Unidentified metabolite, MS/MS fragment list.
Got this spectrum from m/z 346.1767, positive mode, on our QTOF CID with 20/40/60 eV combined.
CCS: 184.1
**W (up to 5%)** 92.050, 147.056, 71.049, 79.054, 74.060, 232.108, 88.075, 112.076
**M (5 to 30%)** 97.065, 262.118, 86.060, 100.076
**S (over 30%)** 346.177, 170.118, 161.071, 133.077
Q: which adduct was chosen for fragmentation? [M+H]+
Top-ranked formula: C18H23N3O4
Molecular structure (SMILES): C1N(CC(=O)N2CC(=O)Nc3ccccc32)CCOC12CCCOC2
